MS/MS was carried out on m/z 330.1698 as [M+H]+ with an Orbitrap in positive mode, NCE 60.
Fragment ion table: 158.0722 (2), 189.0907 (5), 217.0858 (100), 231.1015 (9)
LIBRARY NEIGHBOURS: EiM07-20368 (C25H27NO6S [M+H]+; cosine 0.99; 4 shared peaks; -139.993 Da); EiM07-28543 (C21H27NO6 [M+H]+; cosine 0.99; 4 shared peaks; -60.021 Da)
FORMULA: C19H23NO4
FRAGMENTS: 231.1015 C14H15O3+, 217.0858 C13H13O3+, 189.0907 C12H13O2+
SMILES: COc1ccc2c(C)c(CCC(=O)N3CCCC3)c(=O)oc2c1C
NAME: EiM17-00338
